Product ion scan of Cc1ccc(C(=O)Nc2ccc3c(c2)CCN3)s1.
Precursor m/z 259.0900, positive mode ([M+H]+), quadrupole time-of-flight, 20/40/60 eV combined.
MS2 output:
minor [0-5%]: [106.0655 [C7H8N+]; 118.0658 [C8H8N+]; 116.0501 [C8H6N+]; 132.0687 [C8H8N2+]]
intermediate [5-30%]: [99.0269 [C5H7S+]; 97.0113 [C5H5S+]; 161.0714 [C9H9N2O+]]
dominant [30-100%]: [125.0059 [C6H5OS+]; 133.0764 [C8H9N2+]; 259.0904 [C14H15N2OS+]]
